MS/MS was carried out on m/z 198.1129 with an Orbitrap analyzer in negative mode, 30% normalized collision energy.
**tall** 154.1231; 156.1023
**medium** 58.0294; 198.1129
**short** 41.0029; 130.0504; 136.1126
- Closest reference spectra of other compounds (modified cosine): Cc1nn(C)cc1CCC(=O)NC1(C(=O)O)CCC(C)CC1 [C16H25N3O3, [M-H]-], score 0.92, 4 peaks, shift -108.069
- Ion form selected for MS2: [M-H]-
- Neutral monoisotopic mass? 199.1208
- Formula: C10H17NO3
- Exercise: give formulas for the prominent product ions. 156.1023 C8H14NO2-; 154.1231 C9H16NO-; 130.0504 C5H8NO3-; 58.0294 C2H4NO-
- Connectivity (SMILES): OC(=O)C1(NC(C)=O)CCC(C)CC1
